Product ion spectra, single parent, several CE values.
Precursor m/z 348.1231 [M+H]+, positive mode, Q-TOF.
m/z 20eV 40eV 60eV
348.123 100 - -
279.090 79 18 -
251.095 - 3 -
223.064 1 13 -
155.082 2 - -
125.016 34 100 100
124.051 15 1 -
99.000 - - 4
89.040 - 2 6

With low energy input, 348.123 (C16H19ClN5O2+) is the prominent product ion; with high energy input, 125.016 (C7H6Cl+) is.
1. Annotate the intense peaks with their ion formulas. 279.090 C14H16ClN2O2+, 223.064 C11H12ClN2O+, 125.016 C7H6Cl+, 124.051 C5H6N3O+
2. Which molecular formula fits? C16H18ClN5O2
3. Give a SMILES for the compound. c1ncnn1CCC(=O)N1CCN(Cc2ccc(Cl)cc2)C(=O)C1
